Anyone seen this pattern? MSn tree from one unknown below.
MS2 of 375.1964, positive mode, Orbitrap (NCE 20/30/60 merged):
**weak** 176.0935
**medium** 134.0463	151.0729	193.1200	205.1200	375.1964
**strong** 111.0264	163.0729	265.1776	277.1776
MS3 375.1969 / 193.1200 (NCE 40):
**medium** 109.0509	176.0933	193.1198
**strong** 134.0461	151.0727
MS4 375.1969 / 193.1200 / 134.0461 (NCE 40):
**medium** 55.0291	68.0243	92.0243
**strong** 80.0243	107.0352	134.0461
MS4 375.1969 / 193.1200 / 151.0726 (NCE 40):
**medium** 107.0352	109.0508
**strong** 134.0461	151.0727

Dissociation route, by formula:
C18H27N6OS+, minus C10H14OS gives C8H13N6+, minus C3H9N gives C5H4N5+
C18H27N6OS+, minus C10H14OS gives C8H13N6+, minus C3H6 gives C5H7N6+
1. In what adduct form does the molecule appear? [M+H]+
2. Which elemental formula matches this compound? C18H26N6OS
3. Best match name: GV-58
4. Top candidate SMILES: CCCn1cnc2c(NCc3ccc(C)s3)nc(NC(CC)CO)nc21
